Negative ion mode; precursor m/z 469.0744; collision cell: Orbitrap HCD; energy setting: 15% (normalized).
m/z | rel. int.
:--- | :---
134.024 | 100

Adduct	[M-H]-
Formula	C20H12F6N4O3
Precursor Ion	C20H11F6N4O3-
Fragments	134.024 C7H4NO2-
Rdbe	14
Smiles	O=C(Nc1cnn(Cc2ccc(C(F)(F)F)cc2C(F)(F)F)c1)c1cc(-c2ccco2)on1
Name	Ceapin-A7
